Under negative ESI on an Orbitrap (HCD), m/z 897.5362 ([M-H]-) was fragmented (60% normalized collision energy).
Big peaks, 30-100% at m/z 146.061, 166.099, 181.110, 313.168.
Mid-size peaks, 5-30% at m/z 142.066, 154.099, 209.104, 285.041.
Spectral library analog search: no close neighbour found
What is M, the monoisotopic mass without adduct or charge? 898.5429
What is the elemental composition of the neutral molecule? C48H70N10O7
Top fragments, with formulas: 313.168 C17H21N4O2-; 154.099 C7H12N3O-
In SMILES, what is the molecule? CCC(C)C(NC(=O)C(N)CC(C)C)C(=O)N1CCCC1C(=O)N1CCCC1C(=O)NC(Cc1ccccc1)C(=O)NC(Cc1c[nH]c2ccccc12)C(=O)NC(CCCCN)C(N)=O
